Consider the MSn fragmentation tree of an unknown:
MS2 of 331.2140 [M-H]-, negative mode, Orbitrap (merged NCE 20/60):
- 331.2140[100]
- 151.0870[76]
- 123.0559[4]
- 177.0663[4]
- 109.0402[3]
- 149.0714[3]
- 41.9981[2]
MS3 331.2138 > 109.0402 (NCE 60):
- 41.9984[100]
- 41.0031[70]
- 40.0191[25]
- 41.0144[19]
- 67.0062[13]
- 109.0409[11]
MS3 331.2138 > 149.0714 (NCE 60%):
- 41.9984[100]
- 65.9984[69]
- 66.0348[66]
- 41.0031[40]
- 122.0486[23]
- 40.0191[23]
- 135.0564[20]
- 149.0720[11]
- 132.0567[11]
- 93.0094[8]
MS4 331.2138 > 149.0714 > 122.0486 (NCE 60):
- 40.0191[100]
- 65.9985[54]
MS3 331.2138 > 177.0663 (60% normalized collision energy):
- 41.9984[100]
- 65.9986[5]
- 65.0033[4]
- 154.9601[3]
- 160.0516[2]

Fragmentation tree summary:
C18H27N4O2- -(C13H22N2O)-> C5H5N2O-
C18H27N4O2- -(C10H18N2O)-> C8H9N2O- -(C2H3)-> C6H6N2O-
C18H27N4O2- -(C9H18N2)-> C9H9N2O2-
FORMULA: C18H28N4O2
SMILES: CC(C)c1nc(C)c(C(=O)NC2C3CCCC2CC(N)C3)c(=O)[nH]1
